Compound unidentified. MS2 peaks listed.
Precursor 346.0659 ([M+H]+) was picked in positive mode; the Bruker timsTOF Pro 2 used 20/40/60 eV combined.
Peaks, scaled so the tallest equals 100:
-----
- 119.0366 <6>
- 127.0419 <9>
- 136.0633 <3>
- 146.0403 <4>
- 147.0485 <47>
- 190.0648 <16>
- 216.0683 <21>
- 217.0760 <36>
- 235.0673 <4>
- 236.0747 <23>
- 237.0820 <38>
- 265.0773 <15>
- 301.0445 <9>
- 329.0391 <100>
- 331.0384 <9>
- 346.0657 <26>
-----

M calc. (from [M+H]+): 346.0659 - 1.0073 = 345.0586 Da
The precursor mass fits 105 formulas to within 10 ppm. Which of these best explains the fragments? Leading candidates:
C8H14ClF2N7O2S 0.0 ppm, 97%
C16H12FN3O3S +0.8 ppm, 97%
C9H18ClFN5O2PS -1.5 ppm, 96%
C16H10ClF2N5 -1.9 ppm, 90%
C10H13FN7O2PS +3.8 ppm, 93%
Tie-break: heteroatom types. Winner C16H12FN3O3S (+0.8 ppm, RDBE 12); runner-up C8H14ClF2N7O2S needs more element kinds.
Major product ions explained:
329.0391 C16H10FN2O3S+, loss of ammonia (H3N)
301.0445 C15H10FN2O2S+, loss of formamide (or NH3 + CO) (CH3NO)
146.0403 C9H5FN+, loss of C7H8N2O3S
136.0633 C7H8N2O+, loss of C9H5FNO2S
119.0366 C7H5NO+, loss of C9H8FN2O2S
ID: NC(=O)c1ccccc1NS(=O)(=O)c1ccc(F)c2ncccc12  FORMULA: C16H12FN3O3S
Alternative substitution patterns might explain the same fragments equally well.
